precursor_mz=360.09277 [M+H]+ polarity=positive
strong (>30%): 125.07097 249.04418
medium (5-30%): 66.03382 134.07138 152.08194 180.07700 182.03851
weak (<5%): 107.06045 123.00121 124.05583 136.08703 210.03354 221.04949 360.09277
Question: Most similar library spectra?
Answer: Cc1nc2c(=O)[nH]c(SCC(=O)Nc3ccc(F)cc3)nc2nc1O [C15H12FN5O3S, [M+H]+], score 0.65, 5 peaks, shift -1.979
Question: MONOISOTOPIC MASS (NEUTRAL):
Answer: 359.0852
Question: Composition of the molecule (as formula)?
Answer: C16H14FN5O2S
Question: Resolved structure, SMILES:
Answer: Cc1nc2nc(SCC(=O)Nc3ccc(F)cc3)[nH]c(=O)c2nc1C
Question: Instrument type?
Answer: Orbitrap ID-X
Question: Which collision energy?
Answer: NCE 15/20/60 merged
